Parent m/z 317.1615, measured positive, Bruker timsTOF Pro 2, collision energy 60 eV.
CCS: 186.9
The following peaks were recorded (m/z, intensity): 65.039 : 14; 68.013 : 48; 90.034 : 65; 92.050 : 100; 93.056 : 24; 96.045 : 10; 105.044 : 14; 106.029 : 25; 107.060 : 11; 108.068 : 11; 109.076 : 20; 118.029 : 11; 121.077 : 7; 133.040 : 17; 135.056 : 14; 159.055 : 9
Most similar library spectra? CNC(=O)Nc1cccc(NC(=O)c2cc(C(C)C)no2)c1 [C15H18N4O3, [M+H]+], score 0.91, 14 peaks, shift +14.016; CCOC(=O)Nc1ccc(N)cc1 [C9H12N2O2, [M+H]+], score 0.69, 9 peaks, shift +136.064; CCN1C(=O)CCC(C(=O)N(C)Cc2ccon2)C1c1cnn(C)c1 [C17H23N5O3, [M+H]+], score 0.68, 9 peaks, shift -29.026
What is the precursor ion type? [M+H]+
Composition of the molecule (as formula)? C16H20N4O3
Annotate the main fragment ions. 135.056 C7H7N2O+, 133.040 C7H5N2O+, 109.076 C6H9N2+, 106.029 C6H4NO+, 105.044 C6H5N2+, 92.050 C6H6N+, 90.034 C6H4N+, 68.013 C3H2NO+
Which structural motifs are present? amide, urea, benzene ring
In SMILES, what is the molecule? CCC(C)c1cc(C(=O)Nc2cccc(NC(=O)NC)c2)on1
Chemical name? 3-(butan-2-yl)-N-{3-[(methylcarbamoyl)amino]phenyl}-1,2-oxazole-5-carboxamide
